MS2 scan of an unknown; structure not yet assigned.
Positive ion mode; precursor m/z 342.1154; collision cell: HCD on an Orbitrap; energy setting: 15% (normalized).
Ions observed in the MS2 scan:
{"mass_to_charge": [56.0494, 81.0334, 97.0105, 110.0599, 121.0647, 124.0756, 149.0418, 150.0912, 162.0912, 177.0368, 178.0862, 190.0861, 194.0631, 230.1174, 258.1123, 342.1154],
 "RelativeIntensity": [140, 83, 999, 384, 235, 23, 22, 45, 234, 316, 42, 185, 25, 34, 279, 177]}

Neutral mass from [M+H]+: 342.1154 - 1.0073 = 341.1081 Da.
Mass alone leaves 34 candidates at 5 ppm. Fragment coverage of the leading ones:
C9H17F2N7O3S -0.1 ppm, 100%
C19H19NO3S -1.3 ppm, 100%
C16H20FNO4S -4.6 ppm, 100%
Fragment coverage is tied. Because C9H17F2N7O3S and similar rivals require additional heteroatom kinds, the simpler C19H19NO3S is chosen (-1.3 ppm; RDBE 11).
How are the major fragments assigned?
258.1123 C15H16NO3+, loss of C4H4S
190.0861 C11H12NO2+, loss of C8H8OS
177.0368 C10H9OS+, loss of C9H11NO2
162.0912 C10H12NO+, loss of C9H8O2S
150.0912 C9H12NO+, loss of C10H8O2S
121.0647 C8H9O+, loss of C11H11NO2S
110.0599 C6H8NO+, loss of C13H12O2S
97.0105 C5H5S+, loss of C14H15NO3
81.0334 C5H5O+, loss of C14H15NO2S
Fragment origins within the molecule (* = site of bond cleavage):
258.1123 *CN(Cc1ccoc1)C(=O)C(C)Oc1ccccc1
190.0861 *CN(C*)C(=O)C(C)Oc1ccccc1
121.0647 *C(C)Oc1ccccc1
110.0599 *CN(*)Cc1ccoc1
Result: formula C19H19NO3S, SMILES CC(Oc1ccccc1)C(=O)N(Cc1ccoc1)Cc1cccs1
